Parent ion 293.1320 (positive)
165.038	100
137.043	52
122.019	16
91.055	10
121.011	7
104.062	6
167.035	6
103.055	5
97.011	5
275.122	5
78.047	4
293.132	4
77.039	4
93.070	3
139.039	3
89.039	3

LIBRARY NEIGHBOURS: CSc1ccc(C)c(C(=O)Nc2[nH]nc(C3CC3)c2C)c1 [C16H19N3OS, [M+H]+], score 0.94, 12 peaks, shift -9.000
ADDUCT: [M+H]+
FORMULA: C15H20N2O2S
FRAGMENTS: 165.038 C9H9OS+, 137.043 C8H9S+, 122.019 C7H6S+
DIAGNOSTIC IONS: 77.039 = phenyl
SMILES: CSc1ccc(C)c(C(=O)NC2CCCCNC2=O)c1
NAME: 2-methyl-5-(methylsulfanyl)-N-(2-oxoazepan-3-yl)benzamide
INSTRUMENT: Bruker timsTOF Pro 2
COLLISION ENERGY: 20/40/60 eV combined
CCS: 170.8
